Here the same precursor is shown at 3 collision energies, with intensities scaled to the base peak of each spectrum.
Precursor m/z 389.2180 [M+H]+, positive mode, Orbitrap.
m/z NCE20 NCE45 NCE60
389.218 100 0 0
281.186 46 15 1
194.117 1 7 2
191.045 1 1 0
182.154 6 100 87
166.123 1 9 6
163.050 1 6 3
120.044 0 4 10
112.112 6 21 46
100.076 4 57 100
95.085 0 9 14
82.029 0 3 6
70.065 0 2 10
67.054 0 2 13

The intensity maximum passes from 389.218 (C20H29N4O4+) at low energy to 100.076 (C5H10NO+) at high energy.
Formula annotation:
C20H28N4O4
Putative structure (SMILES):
O=C(CCc1nc(-c2ccco2)no1)N1CCC(CCN2CCOCC2)CC1
